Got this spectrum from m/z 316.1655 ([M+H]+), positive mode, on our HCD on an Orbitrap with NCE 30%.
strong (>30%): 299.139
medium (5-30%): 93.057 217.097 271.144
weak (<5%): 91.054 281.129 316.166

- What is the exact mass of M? 315.1583
- Possible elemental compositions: C17H21N3O3 (-0.2 ppm), C10H27ClN5O2P (-2.7 ppm), C12H24F3N3OS (-3.2 ppm), C11H27Cl2N5O (-3.3 ppm); 16 CHNOPSFCl formulas within 5 ppm
- Which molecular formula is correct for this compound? C17H21N3O3
- Loss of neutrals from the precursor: H3N (ammonia) to 299.139, CH3NO (formamide (or NH3 + CO)) to 271.144
- Anything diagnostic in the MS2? 91.054 = benzyl/tropylium
- State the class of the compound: Amino acids, peptides, and analogues
- Substructures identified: amide, imide, tertiary amine, benzene ring, piperidine
- Structure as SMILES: NC(=O)C1CCN(C2CC(=O)N(Cc3ccccc3)C2=O)CC1
